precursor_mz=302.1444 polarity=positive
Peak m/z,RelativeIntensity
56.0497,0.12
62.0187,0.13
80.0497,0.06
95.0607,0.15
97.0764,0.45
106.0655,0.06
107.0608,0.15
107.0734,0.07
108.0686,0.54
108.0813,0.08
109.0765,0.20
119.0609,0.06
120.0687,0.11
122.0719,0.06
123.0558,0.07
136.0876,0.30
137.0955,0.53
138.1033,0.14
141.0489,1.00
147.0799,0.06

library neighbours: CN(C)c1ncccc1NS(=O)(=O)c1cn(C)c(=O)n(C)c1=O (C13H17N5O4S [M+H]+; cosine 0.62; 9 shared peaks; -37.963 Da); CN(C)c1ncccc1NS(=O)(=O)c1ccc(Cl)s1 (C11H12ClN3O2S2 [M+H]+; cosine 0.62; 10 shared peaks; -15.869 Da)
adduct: [M+H]+
candidate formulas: C11H22ClF2N3O2 (+0.9 ppm), C16H25Cl2N (+2.4 ppm), C15H19N5S (+3.3 ppm), C14H21ClFN3O (+4.7 ppm); 14 CHNOPSFCl formulas within 5 ppm
formula: C15H19N5S
fragments: 138.1033 C7H12N3+; 137.0955 C7H11N3+; 136.0876 C7H10N3+; 120.0687 C7H8N2+; 109.0765 C6H9N2+; 108.0686 C6H8N2+; 107.0608 C6H7N2+; 95.0607 C5H7N2+
smiles: Cc1ccc(NC(=S)NN(C)c2nc(C)cnc2C)cc1
instrument: Orbitrap ID-X
collision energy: 60% (normalized)
